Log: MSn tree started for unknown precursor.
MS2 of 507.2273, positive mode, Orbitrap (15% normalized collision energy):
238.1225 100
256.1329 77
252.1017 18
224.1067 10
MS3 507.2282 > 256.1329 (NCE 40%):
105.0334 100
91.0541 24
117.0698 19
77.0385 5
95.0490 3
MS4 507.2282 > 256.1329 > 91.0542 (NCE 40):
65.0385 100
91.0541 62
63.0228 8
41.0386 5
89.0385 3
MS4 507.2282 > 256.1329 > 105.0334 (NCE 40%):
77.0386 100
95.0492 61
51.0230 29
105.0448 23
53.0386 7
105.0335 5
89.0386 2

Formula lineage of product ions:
C32H31N2O4+ -(C16H13NO2)-> C16H18NO2+ -(C9H11NO2)-> C7H7+
C32H31N2O4+ -(C16H13NO2)-> C16H18NO2+ -(C9H13NO)-> C7H5O+
What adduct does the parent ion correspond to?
[M+H]+
Q: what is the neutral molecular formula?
C32H30N2O4
Ontology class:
Organic acids and derivatives / Carboxylic acids and derivatives
Connectivity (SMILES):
O=C(NC(COC(=O)C(Cc1ccccc1)NC(=O)c1ccccc1)Cc1ccccc1)c1ccccc1
What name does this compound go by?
Asperphenamate
Isolated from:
Penicillium spathulatum, Begonia nantoensis, Penicillium megasporum, among others
